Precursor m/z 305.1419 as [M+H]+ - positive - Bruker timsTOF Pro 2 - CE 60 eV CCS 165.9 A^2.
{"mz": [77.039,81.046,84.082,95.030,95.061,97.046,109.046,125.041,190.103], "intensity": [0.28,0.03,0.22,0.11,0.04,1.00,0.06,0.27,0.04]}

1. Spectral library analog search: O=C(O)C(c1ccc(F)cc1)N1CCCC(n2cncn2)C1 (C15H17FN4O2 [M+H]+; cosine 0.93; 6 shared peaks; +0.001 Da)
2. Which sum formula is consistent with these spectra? C15H17FN4O2
3. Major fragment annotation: 190.103 C12H13FN+; 125.041 C7H6FO+; 109.046 C7H6F+; 97.046 C6H6F+; 95.030 C6H4F+; 84.082 C5H10N+
4. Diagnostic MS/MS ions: 109.046 = fluorobenzyl; 84.082 = tetrahydropyridinium (piperidine type)
5. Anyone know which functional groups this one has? carboxylic acid, tertiary amine, benzene ring, piperidine, aryl fluoride
6. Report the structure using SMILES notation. O=C(O)C(c1ccc(F)cc1)N1CCCC(n2ccnn2)C1
